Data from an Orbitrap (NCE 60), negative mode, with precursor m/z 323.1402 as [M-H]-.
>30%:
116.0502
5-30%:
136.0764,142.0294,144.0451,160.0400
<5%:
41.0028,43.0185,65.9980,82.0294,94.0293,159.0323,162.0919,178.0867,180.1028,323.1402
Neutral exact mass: 324.1474
Formulas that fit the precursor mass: C10H22FN6O3P (-0.1 ppm), C19H20N2O3 (+0.3 ppm), C13H26Cl2N4O (-2.7 ppm), C13H21N6O2P (+3.4 ppm); 21 CHNOPSFCl formulas within 5 ppm
Chemical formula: C19H20N2O3
Q: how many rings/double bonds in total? 11
Is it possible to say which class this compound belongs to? Indoles and derivatives / Indolecarboxylic acids and derivatives
Write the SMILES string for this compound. O=C(OC1CC2CC3CC(C1)N2CC3=O)c1c[nH]c2ccccc12
Molecule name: dolasetron
